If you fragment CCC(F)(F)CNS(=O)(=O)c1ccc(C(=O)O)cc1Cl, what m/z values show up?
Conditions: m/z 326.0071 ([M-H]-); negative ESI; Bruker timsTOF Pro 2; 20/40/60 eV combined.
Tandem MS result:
282.0178 / 100, 262.0118 / 50, 174.9629 / 29, 189.9740 / 24, 111.0008 / 15, 242.0049 / 11, 326.0090 / 11, 126.0113 / 6
